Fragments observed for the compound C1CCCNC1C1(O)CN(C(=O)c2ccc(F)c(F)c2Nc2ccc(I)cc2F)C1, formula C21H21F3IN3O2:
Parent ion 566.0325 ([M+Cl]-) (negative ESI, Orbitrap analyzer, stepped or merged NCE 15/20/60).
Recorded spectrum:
Strong (over 30%) | 126.9042
Medium (5 to 30%) | 235.9366 [C6H4FIN-], 293.1095, 530.0539 [C21H20F3IN3O2-]
Weak (up to 5%) | 384.9651 [C14H8F2IN2O-], 404.9701
